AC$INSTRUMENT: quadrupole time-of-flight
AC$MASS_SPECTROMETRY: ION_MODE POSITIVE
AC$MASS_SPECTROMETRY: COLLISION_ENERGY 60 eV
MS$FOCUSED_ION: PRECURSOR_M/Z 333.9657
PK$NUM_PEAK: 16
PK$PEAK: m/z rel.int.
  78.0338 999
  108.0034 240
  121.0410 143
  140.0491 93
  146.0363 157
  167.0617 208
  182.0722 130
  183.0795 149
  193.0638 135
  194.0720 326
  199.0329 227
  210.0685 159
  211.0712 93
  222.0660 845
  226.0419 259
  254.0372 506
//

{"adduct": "[M+H]+", "neutral_losses": "BrH (hydrogen bromide) to 254.0372", "formula": "C13H8BrN3OS", "smiles": "O=c1[nH]c(C=Cc2cc(Br)cs2)nc2cnccc12"}
